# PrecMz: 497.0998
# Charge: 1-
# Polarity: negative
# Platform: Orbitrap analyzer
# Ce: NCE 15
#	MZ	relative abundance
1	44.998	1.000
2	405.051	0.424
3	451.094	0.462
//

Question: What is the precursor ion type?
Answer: [M+HCOO]-
Question: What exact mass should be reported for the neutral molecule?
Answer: 452.1018
Question: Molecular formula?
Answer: C21H19F3N2O4S
Question: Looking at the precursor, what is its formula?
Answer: C22H20F3N2O6S-
Question: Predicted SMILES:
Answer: CCOC(=O)Cn1nc(C(F)(F)F)cc1-c1ccc(-c2cccc(S(C)(=O)=O)c2)cc1
Question: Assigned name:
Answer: Rovazolac
